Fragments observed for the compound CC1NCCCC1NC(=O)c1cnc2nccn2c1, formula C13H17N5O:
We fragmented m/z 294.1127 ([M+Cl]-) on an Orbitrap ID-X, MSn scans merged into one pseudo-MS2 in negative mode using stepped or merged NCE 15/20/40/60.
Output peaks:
<91.030, 5>  <92.025, 52>  <118.041, 100>  <258.136, 34>  <294.113, 78>
